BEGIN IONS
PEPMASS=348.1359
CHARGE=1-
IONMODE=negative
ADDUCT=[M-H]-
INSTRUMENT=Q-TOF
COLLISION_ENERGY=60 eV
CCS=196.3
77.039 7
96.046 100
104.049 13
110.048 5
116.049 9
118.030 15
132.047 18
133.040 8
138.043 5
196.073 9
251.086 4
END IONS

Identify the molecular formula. C20H19N3O3. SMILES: Cc1nc(C)c(C(=O)NCc2cccc(C(=O)Nc3ccccc3)c2)o1.
